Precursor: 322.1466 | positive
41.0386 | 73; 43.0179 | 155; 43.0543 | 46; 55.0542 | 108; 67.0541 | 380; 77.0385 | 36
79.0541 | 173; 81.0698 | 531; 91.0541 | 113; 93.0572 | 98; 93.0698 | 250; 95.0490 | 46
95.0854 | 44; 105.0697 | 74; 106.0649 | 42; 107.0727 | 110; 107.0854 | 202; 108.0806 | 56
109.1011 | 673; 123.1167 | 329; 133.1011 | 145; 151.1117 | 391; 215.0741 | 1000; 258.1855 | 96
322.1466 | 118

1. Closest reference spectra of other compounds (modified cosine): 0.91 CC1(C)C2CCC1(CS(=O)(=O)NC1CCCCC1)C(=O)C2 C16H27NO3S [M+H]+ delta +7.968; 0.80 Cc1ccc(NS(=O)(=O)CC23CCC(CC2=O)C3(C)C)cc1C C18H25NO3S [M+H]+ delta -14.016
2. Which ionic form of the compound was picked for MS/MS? [M+H]+
3. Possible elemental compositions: C18H16FN5 (+1.1 ppm), C17H23NO3S (-1.7 ppm), C11H22F3NO6 (-1.9 ppm); 16 CHNOPSFCl formulas within 5 ppm
4. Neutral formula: C17H23NO3S
5. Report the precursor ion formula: C17H24NO3S+
6. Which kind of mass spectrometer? Orbitrap ID-X, MSn scans merged into one pseudo-MS2
7. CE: NCE 15/20/40/60 merged
